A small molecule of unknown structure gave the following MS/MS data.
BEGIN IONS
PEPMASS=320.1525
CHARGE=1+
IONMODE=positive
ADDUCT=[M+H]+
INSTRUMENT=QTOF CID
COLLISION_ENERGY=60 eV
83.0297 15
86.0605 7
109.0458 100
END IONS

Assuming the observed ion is [M+H]+, M is 320.1525 - 1.0073 = 319.1452 Da.
34 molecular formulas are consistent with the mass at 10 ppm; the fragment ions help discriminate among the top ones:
C12H19F2N5O3 -1.2 ppm, 100%
C15H18FN5O2 +2.4 ppm, 100%
C10H19ClFN9 +5.1 ppm, 100%
C14H22FNO6 +6.6 ppm, 100%
C10H16F3N9 -8.9 ppm, 100%
Fragment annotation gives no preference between C15H18FN5O2 and C10H16F3N9; C15H18FN5O2 is the formula (+2.4 ppm, RDBE 9).
Key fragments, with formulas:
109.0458 C7H6F+, loss of C8H13N5O2; fluorobenzyl
86.0605 C4H8NO+, loss of C11H11FN4O
Which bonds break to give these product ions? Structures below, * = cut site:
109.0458 *Cc1ccccc1F
86.0605 *CCNC(C)=O
The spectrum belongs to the C15H18FN5O2 compound CC(=O)NCCNC(=O)Nc1ccnn1Cc1ccccc1F.
A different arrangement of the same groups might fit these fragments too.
